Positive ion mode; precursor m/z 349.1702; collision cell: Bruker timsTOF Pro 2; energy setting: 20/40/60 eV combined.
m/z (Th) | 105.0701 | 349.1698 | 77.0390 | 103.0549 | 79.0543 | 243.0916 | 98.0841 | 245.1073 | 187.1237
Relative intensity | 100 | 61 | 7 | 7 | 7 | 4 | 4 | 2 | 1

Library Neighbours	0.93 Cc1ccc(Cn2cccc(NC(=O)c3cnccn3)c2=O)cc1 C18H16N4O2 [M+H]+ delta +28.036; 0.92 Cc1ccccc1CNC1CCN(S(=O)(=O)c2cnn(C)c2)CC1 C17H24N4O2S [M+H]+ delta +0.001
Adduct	[M+H]+
Formula	C17H24N4O2S
Fragments	105.0701 C8H9+, 103.0549 C8H7+, 98.0841 C5H10N2+, 79.0543 C6H7+, 77.0390 C6H5+
Smiles	S(=O)(=O)(c1cnn(C)c1)N1CCCN(Cc2ccc(C)cc2)CC1
